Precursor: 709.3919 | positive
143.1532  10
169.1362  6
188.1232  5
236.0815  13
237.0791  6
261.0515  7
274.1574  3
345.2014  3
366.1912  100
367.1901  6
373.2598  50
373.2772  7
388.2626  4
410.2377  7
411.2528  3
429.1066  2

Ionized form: [2M+Na]+. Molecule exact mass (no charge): 343.2008. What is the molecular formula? C18H25N5O2. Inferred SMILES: O=C(NCCc1ccn(-c2ccccc2)n1)NCCN1CCOCC1. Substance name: 1-[2-(morpholin-4-yl)ethyl]-3-[2-(1-phenyl-1H-pyrazol-3-yl)ethyl]urea. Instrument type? Bruker timsTOF Pro 2. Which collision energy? stepped 20/40/60 eV. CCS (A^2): 265.4.
